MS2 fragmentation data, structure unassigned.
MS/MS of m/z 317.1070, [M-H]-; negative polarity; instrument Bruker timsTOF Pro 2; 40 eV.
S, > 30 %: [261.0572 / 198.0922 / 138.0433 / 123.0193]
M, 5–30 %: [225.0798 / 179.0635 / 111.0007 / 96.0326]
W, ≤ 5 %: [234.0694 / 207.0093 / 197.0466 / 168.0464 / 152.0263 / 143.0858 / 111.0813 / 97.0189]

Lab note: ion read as [M-H]-, so M = 317.1070 + 1.0073 = 318.1143 Da.
59 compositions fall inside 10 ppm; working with C17H19ClN2O2 (+2.4 ppm; RDBE 9).
How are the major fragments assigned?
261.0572 C14H12ClNO2-, loss of C3H6N
179.0635 C11H12Cl-, loss of C6H6N2O2
143.0858 C11H11-, loss of C6H7ClN2O2
138.0433 C6H6N2O2-, loss of C11H12Cl
123.0193 C5H3N2O2-, loss of C12H15Cl
111.0007 C6H4Cl-, loss of C11H14N2O2
96.0326 C4H4N2O-, loss of C13H14ClO
Explained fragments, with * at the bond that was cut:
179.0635 *C1(c2cccc(Cl)c2)CCCC1
143.0858 *c1cccc(C2(*)CCCC2)c1
138.0433 *C(=O)Nc1c(C)noc1C
111.0007 *c1cccc(Cl)c1
Solution: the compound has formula C17H19ClN2O2 and SMILES O=C(Nc1c(C)noc1C)C1(c2cccc(Cl)c2)CCCC1.
Alternative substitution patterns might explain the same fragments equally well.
